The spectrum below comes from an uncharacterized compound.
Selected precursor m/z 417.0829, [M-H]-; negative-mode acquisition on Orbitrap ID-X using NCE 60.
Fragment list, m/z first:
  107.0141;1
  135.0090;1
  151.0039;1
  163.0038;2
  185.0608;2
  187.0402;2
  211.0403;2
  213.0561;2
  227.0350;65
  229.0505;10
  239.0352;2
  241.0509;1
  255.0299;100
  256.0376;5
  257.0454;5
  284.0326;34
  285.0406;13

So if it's [M-H]-, the molecule itself is 417.0829 + 1.0073 = 418.0902 Da.
A 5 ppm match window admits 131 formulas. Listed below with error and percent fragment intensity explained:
C13H17F2N8O2PS +0.2 ppm, 97%
C16H14F4N4O5 +0.3 ppm, 86%
C20H18O10 +0.4 ppm, 100%
C12H19F5O10 +0.8 ppm, 91%
Highest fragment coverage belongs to C20H18O10, which deviates by +0.4 ppm and has RDBE 12.
Diagnostic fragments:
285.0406 C15H9O6-, loss of an anhydropentose (C5H8O4)
284.0326 C15H8O6-, loss of C5H9O4
257.0454 C14H9O5-, loss of C6H8O5
256.0376 C14H8O5-, loss of C6H9O5
255.0299 C14H7O5-, loss of C6H10O5
Substructures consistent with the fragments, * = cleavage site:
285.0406 *Oc1c(-c2ccc(O)cc2)oc2cc(O)cc(O)c2c1=O
284.0326 *Oc1c(-c2ccc(O)cc2)oc2cc(O)cc(O)c2c1=O
How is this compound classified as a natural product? Shikimates and Phenylpropanoids > Flavonoids > Flavonols
On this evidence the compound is Juglanin (C20H18O10), SMILES O=c1c(OC2OC(CO)C(O)C2O)c(-c2ccc(O)cc2)oc2cc(O)cc(O)c12.
